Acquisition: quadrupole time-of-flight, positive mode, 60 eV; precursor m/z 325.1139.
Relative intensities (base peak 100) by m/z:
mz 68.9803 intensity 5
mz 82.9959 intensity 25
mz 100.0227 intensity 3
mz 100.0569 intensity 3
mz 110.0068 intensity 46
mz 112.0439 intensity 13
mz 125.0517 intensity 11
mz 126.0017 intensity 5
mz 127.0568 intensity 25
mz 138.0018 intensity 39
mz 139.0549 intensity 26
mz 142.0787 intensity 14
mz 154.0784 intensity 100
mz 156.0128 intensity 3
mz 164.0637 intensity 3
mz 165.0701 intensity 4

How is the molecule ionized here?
[M+H]+
Molecule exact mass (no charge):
324.1056
What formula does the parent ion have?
C14H18FN4O2S+
Peak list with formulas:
154.0784 C7H9FN3+; 142.0787 C6H9FN3+; 125.0517 C6H6FN2+
Which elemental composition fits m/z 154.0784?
C7H9FN3+
Anyone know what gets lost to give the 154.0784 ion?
C7H9NO2S
Neutral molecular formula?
C14H17FN4O2S
RDB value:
8
Anyone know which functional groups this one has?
ester, aniline nitrogen, thiazole, pyrimidine, aryl fluoride
Structure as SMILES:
CCOC(=O)c1nc(CNc2ncnc(CC)c2F)sc1C
What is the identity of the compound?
ethyl 2-{[(6-ethyl-5-fluoropyrimidin-4-yl)amino]methyl}-5-methyl-1,3-thiazole-4-carboxylate
